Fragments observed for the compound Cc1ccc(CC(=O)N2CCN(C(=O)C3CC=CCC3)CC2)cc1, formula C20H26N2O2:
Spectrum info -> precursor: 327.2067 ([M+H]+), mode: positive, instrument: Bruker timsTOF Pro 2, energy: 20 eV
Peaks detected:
-----
81.0709/5 <C6H9+>
87.0927/6 <C4H11N2+>
105.0707/2 <C8H9+>
195.1497/17 <C11H19N2O+>
219.1499/100 <C13H19N2O+>
327.2079/36 <C20H27N2O2+>
-----
